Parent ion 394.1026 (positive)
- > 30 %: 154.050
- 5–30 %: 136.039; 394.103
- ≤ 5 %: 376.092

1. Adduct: [M+H]+
2. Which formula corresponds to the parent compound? C21H16FN3O2S
3. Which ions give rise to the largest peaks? 136.039 C7H6NO2+
4. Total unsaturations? 15
5. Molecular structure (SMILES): Cc1cc(-c2nc3cc(F)ccc3s2)ccc1NC(=O)c1cccn(C)c1=O
6. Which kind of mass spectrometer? Orbitrap ID-X
7. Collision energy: 20% (normalized)
